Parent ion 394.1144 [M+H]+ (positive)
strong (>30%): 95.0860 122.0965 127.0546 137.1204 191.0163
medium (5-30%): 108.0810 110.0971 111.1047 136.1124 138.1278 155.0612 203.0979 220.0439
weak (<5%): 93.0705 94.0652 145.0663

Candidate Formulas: C19H23NO4S2 (+0.7 ppm), C13H16N9O4P (+2.1 ppm), C15H22F2N3O3PS (-4.2 ppm), C22H14F3N3O (-4.5 ppm), C11H24FN3O7S2 (+8.0 ppm); 150 CHNOPSFCl formulas within 10 ppm
Formula: C19H23NO4S2
Smiles: O=S(=O)(c1ccc2ccccc2c1)N1CCS(=O)(=O)C2(CCCCC2)C1
Instrument: Bruker timsTOF Pro 2
Collision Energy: 40 eV
Ccs: 185.9
